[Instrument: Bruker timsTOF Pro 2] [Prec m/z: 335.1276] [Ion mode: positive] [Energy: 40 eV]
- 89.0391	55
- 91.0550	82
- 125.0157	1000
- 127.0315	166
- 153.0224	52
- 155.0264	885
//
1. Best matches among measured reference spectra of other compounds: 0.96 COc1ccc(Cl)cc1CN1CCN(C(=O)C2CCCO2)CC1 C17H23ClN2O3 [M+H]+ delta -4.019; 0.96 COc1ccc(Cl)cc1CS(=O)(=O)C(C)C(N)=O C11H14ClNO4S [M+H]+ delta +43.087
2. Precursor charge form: [M+H]+
3. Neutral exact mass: 334.1197
4. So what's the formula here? C16H19ClN4O2
5. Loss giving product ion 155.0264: C8H12N4O
6. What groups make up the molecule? amide, methoxy, tertiary amine, benzene ring, piperazine, pyrazole, aryl chloride
7. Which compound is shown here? 1-[(5-chloro-2-methoxyphenyl)methyl]-4-(1H-pyrazole-3-carbonyl)piperazine
8. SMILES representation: COc1ccc(Cl)cc1CN1CCN(C(=O)c2cc[nH]n2)CC1
